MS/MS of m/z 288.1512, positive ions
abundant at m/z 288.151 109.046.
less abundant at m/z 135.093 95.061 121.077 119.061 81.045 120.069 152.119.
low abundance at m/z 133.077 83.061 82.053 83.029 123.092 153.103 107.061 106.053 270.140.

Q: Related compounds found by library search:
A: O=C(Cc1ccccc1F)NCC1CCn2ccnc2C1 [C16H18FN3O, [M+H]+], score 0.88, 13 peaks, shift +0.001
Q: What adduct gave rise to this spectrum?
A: [M+H]+
Q: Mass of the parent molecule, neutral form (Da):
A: 287.1434
Q: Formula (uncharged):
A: C16H18FN3O
Q: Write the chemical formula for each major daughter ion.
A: 120.069 C7H8N2+; 109.046 C7H6F+; 81.045 C4H5N2+
Q: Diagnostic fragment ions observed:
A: 109.046 = fluorobenzyl
Q: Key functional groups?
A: amide, benzene ring, imidazole, aryl fluoride
Q: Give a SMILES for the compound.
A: C(NC(=O)Cc1ccccc1F)C1CCc2nccn2C1
Q: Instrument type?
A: Bruker timsTOF Pro 2
Q: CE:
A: 20/40/60 eV combined
Q: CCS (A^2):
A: 162.8
